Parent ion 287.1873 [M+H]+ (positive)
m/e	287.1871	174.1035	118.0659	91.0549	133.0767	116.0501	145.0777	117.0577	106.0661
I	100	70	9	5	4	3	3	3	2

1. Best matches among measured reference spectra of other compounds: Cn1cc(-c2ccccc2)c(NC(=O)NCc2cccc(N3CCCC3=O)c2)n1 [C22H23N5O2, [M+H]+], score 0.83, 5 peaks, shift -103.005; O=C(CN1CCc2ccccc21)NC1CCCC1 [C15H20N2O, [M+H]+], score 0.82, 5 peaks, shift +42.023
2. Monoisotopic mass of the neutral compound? 286.1794
3. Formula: C16H22N4O
4. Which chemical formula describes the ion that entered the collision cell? C16H23N4O+
5. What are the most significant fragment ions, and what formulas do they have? 174.1035 C10H12N3+, 91.0549 C7H7+
6. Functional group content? amide, benzene ring
7. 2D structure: Cc1cccc(-c2nc(C)nn2CC(=O)NCC(C)C)c1
8. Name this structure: 2-[3-methyl-5-(3-methylphenyl)-1H-1,2,4-triazol-1-yl]-N-(2-methylpropyl)acetamide
9. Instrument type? Bruker timsTOF Pro 2
10. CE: stepped 20/40/60 eV
11. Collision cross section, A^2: 176.2
